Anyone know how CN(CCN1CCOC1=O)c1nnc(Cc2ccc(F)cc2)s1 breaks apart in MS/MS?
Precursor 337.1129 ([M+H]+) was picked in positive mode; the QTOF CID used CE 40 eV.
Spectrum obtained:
minor at m/z 116.0403	224.0656 [C10H11FN3S+].
intermediate at m/z 109.0449 [C7H6F+]	134.0406	337.1138 [C15H18FN4O2S+].
dominant at m/z 70.0653 [C4H8N+]	114.0553 [C5H8NO2+]	250.0813 [C12H13FN3S+].
Ion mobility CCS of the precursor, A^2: 177.9
